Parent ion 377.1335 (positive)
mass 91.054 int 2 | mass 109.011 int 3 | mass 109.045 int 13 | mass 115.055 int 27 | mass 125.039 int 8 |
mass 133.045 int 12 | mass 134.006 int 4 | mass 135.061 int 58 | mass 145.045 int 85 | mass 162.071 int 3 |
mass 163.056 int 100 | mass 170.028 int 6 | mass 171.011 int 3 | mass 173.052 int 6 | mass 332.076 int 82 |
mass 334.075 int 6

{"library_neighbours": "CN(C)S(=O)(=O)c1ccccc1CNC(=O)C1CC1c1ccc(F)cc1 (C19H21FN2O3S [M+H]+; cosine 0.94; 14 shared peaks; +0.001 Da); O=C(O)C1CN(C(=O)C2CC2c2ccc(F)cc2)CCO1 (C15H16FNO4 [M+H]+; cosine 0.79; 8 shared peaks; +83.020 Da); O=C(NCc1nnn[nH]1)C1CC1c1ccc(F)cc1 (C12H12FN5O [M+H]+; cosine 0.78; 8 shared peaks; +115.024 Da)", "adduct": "[M+H]+", "candidate_formulas": "C19H21FN2O3S (+1.4 ppm), C16H25O8P (-6.6 ppm), C16H23Cl2FN4O (+7.8 ppm), C24H21ClO2 (+8.6 ppm); 128 CHNOPSFCl formulas within 10 ppm", "formula": "C19H21FN2O3S", "fragments": "332.076 C17H15FNO3S+, 163.056 C10H8FO+, 145.045 C10H6F+, 135.061 C9H8F+, 133.045 C9H6F+, 125.039 C10H5+, 115.055 C9H7+, 109.045 C7H6F+", "neutral_losses": "C2H7N (dimethylamine or ethylamine) to 332.076", "smiles": "CN(C)S(=O)(=O)c1ccccc1CNC(=O)C1CC1c1ccccc1F", "instrument": "Bruker timsTOF Pro 2", "collision_energy": "stepped 20/40/60 eV", "ccs": "185.2"}
